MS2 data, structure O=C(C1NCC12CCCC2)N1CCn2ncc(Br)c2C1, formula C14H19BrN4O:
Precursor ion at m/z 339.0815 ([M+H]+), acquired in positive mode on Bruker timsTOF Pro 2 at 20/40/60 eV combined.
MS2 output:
INTENSE: 110.0972 [C7H12N+] 310.0555 [C13H17BrN3O+] 339.0820 [C14H20BrN4O+]
MODERATE: 77.0396 [C6H5+] 79.0553 [C6H7+] 81.0710 [C6H9+] 95.0865 [C7H11+] 109.0660 [C7H9O+] 138.0924 [C8H12NO+] 188.0825 [C10H10N3O+] 199.9826 [C6H7BrN3+] 201.9981 [C6H9BrN3+] 227.9776 [C7H7BrN3O+] 231.1372 [C13H17N3O+]
FAINT: 91.0550 [C7H7+] 93.0709 [C7H9+] 158.9557 [C4H4BrN2+] 172.9715 [C5H6BrN2+] 184.9716 [C6H6BrN2+] 322.0552 [C14H17BrN3O+]
